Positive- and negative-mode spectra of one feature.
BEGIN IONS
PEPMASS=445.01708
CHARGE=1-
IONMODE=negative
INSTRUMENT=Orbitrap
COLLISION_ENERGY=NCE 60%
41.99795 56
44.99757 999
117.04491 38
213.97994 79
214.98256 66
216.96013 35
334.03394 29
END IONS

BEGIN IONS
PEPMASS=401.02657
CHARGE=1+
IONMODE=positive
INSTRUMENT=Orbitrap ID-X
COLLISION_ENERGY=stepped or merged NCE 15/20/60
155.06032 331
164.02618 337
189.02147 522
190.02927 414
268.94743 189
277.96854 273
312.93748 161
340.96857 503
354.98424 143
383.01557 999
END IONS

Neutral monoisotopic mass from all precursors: 400.0189 from 445.01708 as [M+HCOO]-; 400.0193 from 401.02657 as [M+H]+.
- From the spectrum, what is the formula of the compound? C16H18BrClN2O3
- Annotated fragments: from the [M+HCOO]- precursor, 214.98256 C7H8BrN2O-, 44.99757 CHO2-
- Give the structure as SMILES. CCOC(=O)c1nc(Br)n(C(C)C)c1C(O)c1ccc(Cl)cc1
